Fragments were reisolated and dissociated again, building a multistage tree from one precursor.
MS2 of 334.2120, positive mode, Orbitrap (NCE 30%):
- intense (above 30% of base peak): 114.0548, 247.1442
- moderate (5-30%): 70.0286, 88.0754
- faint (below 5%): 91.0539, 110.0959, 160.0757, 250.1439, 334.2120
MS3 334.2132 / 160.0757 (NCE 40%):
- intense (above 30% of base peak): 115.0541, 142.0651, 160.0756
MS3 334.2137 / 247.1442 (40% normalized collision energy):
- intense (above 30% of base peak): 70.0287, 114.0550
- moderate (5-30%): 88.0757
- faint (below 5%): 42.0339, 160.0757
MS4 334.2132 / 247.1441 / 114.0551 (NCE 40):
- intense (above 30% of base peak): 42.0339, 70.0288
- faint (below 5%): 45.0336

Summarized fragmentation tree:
C18H28N3O3+, minus C8H18N2O2 gives C10H10NO+
C18H28N3O3+, minus C4H9NO gives C14H19N2O2+, minus C9H11N gives C5H8NO2+
Ion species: [M+H]+
Formula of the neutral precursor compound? C18H27N3O3
Proposed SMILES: Cc1cccc(C(CNC(=O)N2CCOCC2)N2CCOCC2)c1
